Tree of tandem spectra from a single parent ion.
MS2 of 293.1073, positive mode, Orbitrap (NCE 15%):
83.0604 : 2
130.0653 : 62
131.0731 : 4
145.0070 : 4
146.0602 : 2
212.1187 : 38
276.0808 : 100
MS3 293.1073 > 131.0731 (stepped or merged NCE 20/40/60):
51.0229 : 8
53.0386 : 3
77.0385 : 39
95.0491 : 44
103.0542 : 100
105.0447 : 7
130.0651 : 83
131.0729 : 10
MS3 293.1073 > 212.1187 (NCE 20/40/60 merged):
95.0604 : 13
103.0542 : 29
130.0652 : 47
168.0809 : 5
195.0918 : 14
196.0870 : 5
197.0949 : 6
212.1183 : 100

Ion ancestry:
C13H17N4O2S+ -(C4H8N3O2S)-> C9H9N+
How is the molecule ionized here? [M+H]+. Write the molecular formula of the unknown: C13H16N4O2S. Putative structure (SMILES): c12ccccc1CC(NS(=O)(=O)c1ccnn1C)C2N. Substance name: N-[(1R,2R)-1-amino-2,3-dihydro-1H-inden-2-yl]-1-methyl-1H-pyrazole-5-sulfonamide.
